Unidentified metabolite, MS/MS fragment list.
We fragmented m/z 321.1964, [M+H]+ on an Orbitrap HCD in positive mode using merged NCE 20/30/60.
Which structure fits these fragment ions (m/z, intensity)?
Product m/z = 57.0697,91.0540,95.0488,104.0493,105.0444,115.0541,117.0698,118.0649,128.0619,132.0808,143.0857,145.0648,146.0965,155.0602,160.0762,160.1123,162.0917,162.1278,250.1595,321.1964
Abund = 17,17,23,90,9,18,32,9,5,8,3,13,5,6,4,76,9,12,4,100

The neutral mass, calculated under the [M+H]+ assumption, is 321.1964 - 1.0073 = 320.1891 Da.
Q: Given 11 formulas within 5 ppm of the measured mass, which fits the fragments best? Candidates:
C21H24N2O +0.8 ppm, 100%
C11H22F2N8O +2.1 ppm, 23%
C18H25FN2O2 -2.8 ppm, 97%
C19H29O2P -4.4 ppm, 36%
C20H29ClO -4.9 ppm, 36%
C21H24N2O (+0.8 ppm, RDBE 11) gives the best fit to the product ions.
Which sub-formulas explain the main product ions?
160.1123 C11H14N+, loss of C10H11NO
145.0648 C10H9O+, loss of C11H16N2
117.0698 C9H9+, loss of C12H16N2O
115.0541 C9H7+, loss of C12H18N2O
104.0493 C7H6N+, loss of C14H19NO
91.0540 C7H7+, loss of C14H18N2O; benzyl/tropylium
57.0697 C4H9+, loss of C17H16N2O; butyl cation
Proposed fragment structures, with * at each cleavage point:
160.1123 *N=C(CC(C)C)c1ccccc1
145.0648 *C(=O)C1CC1c1ccccc1
117.0698 *C1CC1c1ccccc1
115.0541 *C1CC1c1ccccc1
This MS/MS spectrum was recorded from O=C(NN=C(CC(C)C)c1ccccc1)C1CC1c1ccccc1, which has the formula C21H24N2O.
